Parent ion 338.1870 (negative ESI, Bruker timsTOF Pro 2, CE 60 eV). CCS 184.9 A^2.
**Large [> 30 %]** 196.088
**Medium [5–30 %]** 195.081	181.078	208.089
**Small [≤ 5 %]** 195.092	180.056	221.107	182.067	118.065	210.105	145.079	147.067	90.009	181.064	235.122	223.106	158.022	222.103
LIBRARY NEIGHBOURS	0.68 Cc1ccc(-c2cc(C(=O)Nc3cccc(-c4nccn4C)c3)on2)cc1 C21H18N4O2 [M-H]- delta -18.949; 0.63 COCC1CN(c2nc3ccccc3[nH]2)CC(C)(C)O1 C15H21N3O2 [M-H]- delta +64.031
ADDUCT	[M-H]-
FORMULA	C20H25N3O2
PRECURSOR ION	C20H24N3O2-
GROUPS	alcohol; nitrile; benzene ring; pyridine
SMILES	Cc1cc(C)c2ncc(C#N)c(NCC3(CCO)CCOCC3)c2c1
